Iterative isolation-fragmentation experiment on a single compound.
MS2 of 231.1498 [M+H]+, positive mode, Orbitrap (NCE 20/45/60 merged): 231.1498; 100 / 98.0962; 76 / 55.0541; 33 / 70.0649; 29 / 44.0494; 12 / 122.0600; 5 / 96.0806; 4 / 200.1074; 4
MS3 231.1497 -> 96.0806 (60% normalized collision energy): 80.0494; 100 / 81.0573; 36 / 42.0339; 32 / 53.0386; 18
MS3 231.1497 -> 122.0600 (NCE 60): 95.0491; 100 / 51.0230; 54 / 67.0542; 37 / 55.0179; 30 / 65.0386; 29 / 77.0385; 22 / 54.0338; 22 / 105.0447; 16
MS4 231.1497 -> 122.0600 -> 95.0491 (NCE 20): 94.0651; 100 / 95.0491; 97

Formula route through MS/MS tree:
C14H19N2O+ -(C8H9NO)-> C6H10N+
{"formula": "C14H18N2O", "smiles": "CN1CCC(c2c[nH]c3ccc(O)cc23)CC1"}
